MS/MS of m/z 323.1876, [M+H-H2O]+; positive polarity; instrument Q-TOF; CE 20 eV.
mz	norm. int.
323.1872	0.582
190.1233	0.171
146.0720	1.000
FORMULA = C19H24N4O2
FRAGMENTS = 190.1233 C12H16NO+; 146.0720 C8H8N3+
SMILES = COc1ccccc1CCC(=O)N1CCN(c2ccnc(C)n2)CC1
